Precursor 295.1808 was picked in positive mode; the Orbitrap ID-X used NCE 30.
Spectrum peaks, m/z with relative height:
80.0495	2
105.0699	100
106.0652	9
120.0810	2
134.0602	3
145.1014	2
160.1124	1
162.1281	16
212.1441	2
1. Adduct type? [M+H]+
2. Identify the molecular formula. C19H22N2O
3. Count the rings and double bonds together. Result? 10
4. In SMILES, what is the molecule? C1(N(Cc2ccccc2C)C(=O)c2[nH]ccc2C2CC2)CC1
